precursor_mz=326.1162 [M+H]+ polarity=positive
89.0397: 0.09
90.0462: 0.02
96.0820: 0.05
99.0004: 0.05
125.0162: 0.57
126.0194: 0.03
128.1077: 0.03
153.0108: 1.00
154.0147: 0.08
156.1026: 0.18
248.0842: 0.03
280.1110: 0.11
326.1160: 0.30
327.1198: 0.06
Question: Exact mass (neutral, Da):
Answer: 325.1081
Question: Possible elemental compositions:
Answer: C13H21ClFNO5 (-0.9 ppm), C16H20ClNO4 (+2.6 ppm), C11H20ClF4NO3 (+6.6 ppm), C17H21ClFNS (+6.8 ppm), C13H24ClNO4S (-7.8 ppm); 54 CHNOPSFCl formulas within 10 ppm
Question: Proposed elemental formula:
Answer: C16H20ClNO4
Question: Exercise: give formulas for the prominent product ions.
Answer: 156.1026 C8H14NO2+, 153.0108 C8H6ClO+, 125.0162 C7H6Cl+
Question: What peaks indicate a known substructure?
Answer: 125.0162 = chlorobenzyl
Question: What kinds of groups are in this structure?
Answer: carboxylic acid, amide, methoxy, benzene ring, piperidine, aryl chloride
Question: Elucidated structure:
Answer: COCC1(C(=O)O)CCN(C(=O)c2ccc(C)c(Cl)c2)CC1
Question: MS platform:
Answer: Bruker timsTOF Pro 2
Question: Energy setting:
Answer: stepped 20/40/60 eV
Question: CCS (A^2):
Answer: 176.8
